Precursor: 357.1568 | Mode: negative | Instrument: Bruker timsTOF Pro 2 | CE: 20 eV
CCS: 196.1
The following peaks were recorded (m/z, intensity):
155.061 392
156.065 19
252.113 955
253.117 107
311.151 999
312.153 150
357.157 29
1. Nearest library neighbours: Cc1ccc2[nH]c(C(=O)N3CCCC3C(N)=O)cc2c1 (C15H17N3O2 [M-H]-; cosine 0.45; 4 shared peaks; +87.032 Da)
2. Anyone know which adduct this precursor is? [M+HCOO]-
3. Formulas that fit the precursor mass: C17H20N4O2 (-0.1 ppm), C12H26FN2O4P (-9.0 ppm), C9H21FN6O5 (+9.1 ppm); 31 CHNOPSFCl formulas within 10 ppm
4. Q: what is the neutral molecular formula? C17H20N4O2
5. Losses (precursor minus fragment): CH2O2 (formic acid from the adduct) to 311.151
6. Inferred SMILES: N#Cc1c(CN2CCCC(O)(CC(N)=O)C2)cn2ccccc12
